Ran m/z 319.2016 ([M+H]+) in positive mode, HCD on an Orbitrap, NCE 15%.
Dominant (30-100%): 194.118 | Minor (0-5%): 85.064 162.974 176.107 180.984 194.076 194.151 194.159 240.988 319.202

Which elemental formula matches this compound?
C18H26N2O3
To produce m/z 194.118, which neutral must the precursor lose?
C7H11NO
What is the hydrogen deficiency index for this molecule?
7
Structure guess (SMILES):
O=C(Nc1ccccc1OCC1CCCO1)NC1CCCCC1
